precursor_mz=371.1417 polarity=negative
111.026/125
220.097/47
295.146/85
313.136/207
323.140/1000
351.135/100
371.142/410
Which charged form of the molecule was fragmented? [M-H]-. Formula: C20H21FN2O4. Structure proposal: O=C(COc1ccccc1F)Nc1cccc(C(=O)N2CCC(O)CC2)c1. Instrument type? Bruker timsTOF Pro 2. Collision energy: 20 eV. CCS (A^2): 189.7.
